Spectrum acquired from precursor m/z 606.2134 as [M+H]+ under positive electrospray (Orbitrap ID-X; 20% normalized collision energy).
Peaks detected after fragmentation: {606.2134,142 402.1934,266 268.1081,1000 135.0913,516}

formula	C32H27F4N5O3
smiles	c1c(CC(=O)N(Cc2cccnc2)C(C)c2nc3ncccc3c(=O)n2-c2ccc(OCC)cc2)ccc(F)c1C(F)(F)F
